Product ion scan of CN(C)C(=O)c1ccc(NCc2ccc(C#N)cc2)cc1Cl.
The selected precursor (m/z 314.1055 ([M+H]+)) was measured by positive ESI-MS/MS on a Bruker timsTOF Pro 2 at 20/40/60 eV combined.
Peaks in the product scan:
(72.046, 0.13) (C3H6NO+)
(89.040, 0.10) (C7H5+)
(116.050, 0.55) (C8H6N+)
(152.998, 0.03) (C7H4ClNO+)
(269.049, 0.78) (C15H10ClN2O+)
(314.106, 1.00) (C17H17ClN3O+)
CCS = 181.8
